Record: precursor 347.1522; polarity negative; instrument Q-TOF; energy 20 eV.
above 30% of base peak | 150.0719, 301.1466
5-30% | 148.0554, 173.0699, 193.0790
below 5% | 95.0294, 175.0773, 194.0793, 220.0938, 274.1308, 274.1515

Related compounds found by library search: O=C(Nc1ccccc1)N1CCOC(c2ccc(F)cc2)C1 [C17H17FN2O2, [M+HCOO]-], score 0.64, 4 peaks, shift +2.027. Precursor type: [M+HCOO]-. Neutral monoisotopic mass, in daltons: 302.1543. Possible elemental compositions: C16H19FN4O (-1.0 ppm), C8H21ClF2N8 (-1.9 ppm), C13H25F3O2S (+4.2 ppm), C9H24FN4O4P (+6.9 ppm), C10H21F3N4O3 (-8.5 ppm); 24 CHNOPSFCl formulas within 10 ppm. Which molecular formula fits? C16H19FN4O. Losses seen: CH2O2 (formic acid from the adduct) to 301.1466. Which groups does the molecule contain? urea; benzene ring; pyrazole; aryl fluoride. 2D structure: c1(C2CC2NC(=O)NCCc2ccnn2C)cccc(F)c1.
